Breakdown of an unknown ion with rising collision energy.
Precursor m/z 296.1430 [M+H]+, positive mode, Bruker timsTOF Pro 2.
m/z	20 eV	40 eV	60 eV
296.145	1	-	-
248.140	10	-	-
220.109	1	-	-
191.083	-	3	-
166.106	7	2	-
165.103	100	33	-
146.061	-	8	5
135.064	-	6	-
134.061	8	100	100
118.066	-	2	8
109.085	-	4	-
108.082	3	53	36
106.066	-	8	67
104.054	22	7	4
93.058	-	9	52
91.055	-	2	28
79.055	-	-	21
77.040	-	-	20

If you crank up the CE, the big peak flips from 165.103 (C9H13N2O+) to 134.061 (C8H8NO+).
1. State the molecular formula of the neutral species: C14H21N3O2S
2. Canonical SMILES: CNC(=O)c1ccc(NC(=O)C(N)CCSC)c(C)c1
